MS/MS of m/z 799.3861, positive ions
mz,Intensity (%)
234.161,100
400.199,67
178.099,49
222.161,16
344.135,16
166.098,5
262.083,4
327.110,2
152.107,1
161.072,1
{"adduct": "[2M+H]+", "formula": "C20H25N5O4", "fragments": "234.161 C13H20N3O+; 222.161 C12H20N3O+; 178.099 C9H12N3O+", "smiles": "Cn1cc(C2C(CNC(=O)c3cncc(C(=O)O)c3)CC(=O)N2C(C)(C)C)cn1", "instrument": "Bruker timsTOF Pro 2", "collision_energy": "40 eV", "ccs": "286.6"}
